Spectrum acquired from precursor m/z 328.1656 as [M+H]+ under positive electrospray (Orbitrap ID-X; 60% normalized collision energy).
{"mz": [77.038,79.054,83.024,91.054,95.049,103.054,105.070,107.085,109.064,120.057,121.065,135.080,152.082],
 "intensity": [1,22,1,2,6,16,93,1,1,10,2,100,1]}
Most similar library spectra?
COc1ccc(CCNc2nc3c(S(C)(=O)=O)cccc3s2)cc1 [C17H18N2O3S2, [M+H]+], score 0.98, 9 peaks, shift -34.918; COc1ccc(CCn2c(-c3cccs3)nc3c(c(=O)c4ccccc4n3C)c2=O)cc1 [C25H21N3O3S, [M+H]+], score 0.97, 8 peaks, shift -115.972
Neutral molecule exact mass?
327.1583
Possible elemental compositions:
C18H21N3O3 (+0.1 ppm), C13H22ClN7O (+2.7 ppm), C15H22FN3O4 (-3.4 ppm); 19 CHNOPSFCl formulas within 5 ppm
Q: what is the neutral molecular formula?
C18H21N3O3
Major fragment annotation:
135.080 C9H11O+, 105.070 C8H9+, 79.054 C6H7+
Hydrogen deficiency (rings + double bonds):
10
In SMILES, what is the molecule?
CCCc1nc(-c2noc(CC(C)c3ccccc3OC)n2)co1
